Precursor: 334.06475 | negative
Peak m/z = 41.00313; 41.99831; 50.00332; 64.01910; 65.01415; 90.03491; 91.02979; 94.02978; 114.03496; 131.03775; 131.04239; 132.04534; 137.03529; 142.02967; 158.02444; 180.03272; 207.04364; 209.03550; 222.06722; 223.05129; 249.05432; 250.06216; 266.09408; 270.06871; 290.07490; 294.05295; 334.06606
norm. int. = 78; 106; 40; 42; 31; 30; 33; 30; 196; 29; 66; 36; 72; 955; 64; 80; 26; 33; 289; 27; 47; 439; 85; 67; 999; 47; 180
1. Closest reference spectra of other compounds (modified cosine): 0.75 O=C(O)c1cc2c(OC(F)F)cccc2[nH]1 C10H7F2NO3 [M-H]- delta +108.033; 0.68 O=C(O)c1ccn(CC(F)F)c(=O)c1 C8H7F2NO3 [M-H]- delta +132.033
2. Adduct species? [M-H]-
3. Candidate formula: C15H11F2N3O4
4. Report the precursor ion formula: C15H10F2N3O4-
5. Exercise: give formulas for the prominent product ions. 290.07490 C14H10F2N3O2-, 250.06216 C14H8N3O2-, 142.02967 C9H4NO-
6. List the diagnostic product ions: 41.99831 = cyanate
7. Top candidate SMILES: Cn1ncc(C(=O)Nc2ccc3oc(C(=O)O)cc3c2)c1C(F)F
8. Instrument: Orbitrap ID-X, MSn scans merged into one pseudo-MS2
9. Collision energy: NCE 20/30/40/60 merged
